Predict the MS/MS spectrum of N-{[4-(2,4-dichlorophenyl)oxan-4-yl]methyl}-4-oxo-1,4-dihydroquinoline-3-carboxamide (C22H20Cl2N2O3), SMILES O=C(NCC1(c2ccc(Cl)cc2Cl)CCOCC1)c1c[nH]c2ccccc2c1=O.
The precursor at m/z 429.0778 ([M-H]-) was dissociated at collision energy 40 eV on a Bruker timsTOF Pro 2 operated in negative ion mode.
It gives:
intense [30-100%]: 143.0374; 157.0537; 169.0412 [C10H5N2O-]; 171.0325; 200.0593; 222.0689 [C12H13ClNO-]; 393.1015 [C22H18ClN2O3-]; 429.0779 [C22H19Cl2N2O3-]
CCS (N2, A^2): 197.8
